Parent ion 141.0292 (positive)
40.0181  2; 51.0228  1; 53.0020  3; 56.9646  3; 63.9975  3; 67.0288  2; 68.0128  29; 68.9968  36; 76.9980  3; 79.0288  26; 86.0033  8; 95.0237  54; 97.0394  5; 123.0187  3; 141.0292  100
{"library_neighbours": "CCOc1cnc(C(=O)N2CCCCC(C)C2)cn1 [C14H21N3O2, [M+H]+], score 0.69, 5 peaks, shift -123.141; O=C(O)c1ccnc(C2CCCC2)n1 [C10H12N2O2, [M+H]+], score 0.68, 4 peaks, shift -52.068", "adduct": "[M+H]+", "formula": "C5H4N2O3", "precursor_ion": "C5H5N2O3+", "name": "5-hydroxypyridazine-4-carboxylic acid", "smiles": "O=C(O)c1c[nH]ncc1=O", "instrument": "Orbitrap ID-X", "collision_energy": "NCE 45"}
